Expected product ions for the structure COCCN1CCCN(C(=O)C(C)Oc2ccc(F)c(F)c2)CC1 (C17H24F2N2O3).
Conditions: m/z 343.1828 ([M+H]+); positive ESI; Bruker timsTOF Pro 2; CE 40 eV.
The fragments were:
114.0922	1.00 = C6H12NO+
126.0923	0.86 = C7H12NO+
169.1344	0.70 = C9H17N2O+
113.0844	0.61 = C6H11NO+
157.0470	0.56 = C8H7F2O+
112.0766	0.22 = C6H10NO+
129.0521	0.19 = C7H7F2+
109.0895	0.18 = C7H11N+
156.1029	0.18 = C8H14NO2+
96.0815	0.15 = C6H10N+
113.1083	0.14 = C6H13N2+
84.0813	0.13 = C5H10N+
127.0364	0.10 = C7H5F2+
111.0690	0.10 = C6H9NO+
82.0659	0.09 = C5H8N+
102.0920	0.09 = C5H12NO+
CCS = 173.0
